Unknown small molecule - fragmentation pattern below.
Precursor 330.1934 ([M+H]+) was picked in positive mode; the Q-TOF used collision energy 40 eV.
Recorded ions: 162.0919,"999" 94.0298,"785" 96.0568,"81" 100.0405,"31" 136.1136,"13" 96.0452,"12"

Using [M+H]+, the arithmetic 330.1934 - 1.0073 gives 329.1861 Da for M.
Of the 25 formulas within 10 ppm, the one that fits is C17H23N5O2 (+2.9 ppm, RDBE 9).
Observed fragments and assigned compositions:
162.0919 C10H12NO+, loss of C7H12N4O
100.0405 C4H6NO2+, loss of C13H18N4
96.0568 C4H6N3+, loss of C13H18N2O2
94.0298 C5H4NO+, loss of C12H20N4O
Fragmentation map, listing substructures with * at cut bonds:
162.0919 *C(=O)c1cccn1C1CCCC1
96.0568 *CC(*)c1ncn[nH]1
94.0298 *C(=O)c1cccn1*
The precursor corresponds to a C17H23N5O2 species with structure COC1CC(c2ncn[nH]2)N(C(=O)c2cccn2C2CCCC2)C1.
